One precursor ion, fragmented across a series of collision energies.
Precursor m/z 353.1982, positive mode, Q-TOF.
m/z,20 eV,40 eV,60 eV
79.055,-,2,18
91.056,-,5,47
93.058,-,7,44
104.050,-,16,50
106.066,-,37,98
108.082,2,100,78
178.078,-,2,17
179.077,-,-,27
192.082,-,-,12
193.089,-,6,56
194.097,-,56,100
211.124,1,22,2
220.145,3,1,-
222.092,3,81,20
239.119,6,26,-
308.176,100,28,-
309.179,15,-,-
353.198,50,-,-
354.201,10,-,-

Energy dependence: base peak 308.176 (C19H22N3O+) at low CE -> 194.097 (C14H12N+) at high CE.
State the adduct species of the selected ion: [M+H]+
Peak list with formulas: 308.176 C19H22N3O+, 239.119 C15H15N2O+, 222.092 C15H12NO+, 211.124 C14H15N2+, 194.097 C14H12N+, 193.089 C14H11N+, 192.082 C14H10N+, 108.082 C7H10N+
Which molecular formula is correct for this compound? C20H24N4O2
Annotated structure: NC(=O)C1CCCN1Cc1cccc(NC(=O)C(N)c2ccccc2)c1
